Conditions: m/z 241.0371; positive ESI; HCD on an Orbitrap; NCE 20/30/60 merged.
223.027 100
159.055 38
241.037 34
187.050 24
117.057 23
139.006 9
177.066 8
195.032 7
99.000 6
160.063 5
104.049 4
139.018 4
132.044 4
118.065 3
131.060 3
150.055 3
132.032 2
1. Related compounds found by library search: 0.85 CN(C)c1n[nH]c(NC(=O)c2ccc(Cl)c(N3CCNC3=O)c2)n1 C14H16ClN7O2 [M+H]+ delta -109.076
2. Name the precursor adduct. [M+H]+
3. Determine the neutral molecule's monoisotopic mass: 240.0302
4. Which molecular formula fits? C10H9ClN2O3
5. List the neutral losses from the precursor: H2O (water) to 223.027
6. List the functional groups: carboxylic acid; urea; benzene ring; aryl chloride
7. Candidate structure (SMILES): O=C(O)c1ccc(Cl)c(N2CCNC2=O)c1
8. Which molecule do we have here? 4-chloro-3-(2-oxoimidazolidin-1-yl)benzoic acid
